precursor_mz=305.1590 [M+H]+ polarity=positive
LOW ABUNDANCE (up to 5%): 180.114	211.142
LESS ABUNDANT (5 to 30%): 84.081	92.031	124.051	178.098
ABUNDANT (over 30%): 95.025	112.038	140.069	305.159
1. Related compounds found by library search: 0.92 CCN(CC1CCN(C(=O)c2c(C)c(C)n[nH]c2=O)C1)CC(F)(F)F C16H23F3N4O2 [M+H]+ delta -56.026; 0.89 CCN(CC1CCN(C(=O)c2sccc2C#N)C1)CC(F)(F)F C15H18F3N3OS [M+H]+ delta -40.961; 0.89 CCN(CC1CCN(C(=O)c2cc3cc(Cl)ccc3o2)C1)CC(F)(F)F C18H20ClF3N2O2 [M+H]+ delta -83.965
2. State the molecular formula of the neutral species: C13H19F3N4O
3. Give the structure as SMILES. CCN(CC1CCN(C(=O)c2cc[nH]n2)C1)CC(F)(F)F
4. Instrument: Bruker timsTOF Pro 2
5. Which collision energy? stepped 20/40/60 eV
6. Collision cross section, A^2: 162.0
